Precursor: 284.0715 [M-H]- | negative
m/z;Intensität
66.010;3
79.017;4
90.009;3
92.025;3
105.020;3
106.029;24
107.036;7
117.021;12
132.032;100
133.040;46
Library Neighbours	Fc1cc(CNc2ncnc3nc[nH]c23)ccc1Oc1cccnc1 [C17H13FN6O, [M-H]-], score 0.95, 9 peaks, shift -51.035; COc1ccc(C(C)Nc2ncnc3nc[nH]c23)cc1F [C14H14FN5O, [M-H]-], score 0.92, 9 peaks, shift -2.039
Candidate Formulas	C14H12ClN5 (+2.3 ppm), C9H17F2N3OS2 (+2.3 ppm), C10H17ClFNO5 (+3.0 ppm), C7H14F2N5O3P (-5.1 ppm), C8H13F2N3O6 (+5.4 ppm); 39 CHNOPSFCl formulas within 10 ppm
Formula	C14H12ClN5
Smiles	Clc1cccc2c1CCC2Nc1ncnc2nc[nH]c12
Instrument	Bruker timsTOF Pro 2
Collision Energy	60 eV
Ccs	168.5
